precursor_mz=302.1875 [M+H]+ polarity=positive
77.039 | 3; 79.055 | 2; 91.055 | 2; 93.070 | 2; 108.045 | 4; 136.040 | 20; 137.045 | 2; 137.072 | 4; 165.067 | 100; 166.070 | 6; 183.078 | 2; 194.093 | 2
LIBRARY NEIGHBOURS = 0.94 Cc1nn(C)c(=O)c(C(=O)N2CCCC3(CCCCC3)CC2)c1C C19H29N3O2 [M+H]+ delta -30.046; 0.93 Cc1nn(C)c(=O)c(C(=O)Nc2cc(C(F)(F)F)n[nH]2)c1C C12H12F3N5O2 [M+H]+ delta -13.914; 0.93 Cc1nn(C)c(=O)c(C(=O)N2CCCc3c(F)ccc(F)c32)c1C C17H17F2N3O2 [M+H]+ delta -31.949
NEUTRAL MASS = 301.1790
FORMULA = C17H23N3O2
FRAGMENTS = 165.067 C8H9N2O2+, 137.072 C7H9N2O+, 136.040 C7H6NO2+, 108.045 C6H6NO+, 77.039 C6H5+
SMILES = Cc1nn(C)c(=O)c(C(=O)N2CC(C3CC3)C2C2CC2)c1C
INSTRUMENT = Bruker timsTOF Pro 2
COLLISION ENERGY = 40 eV
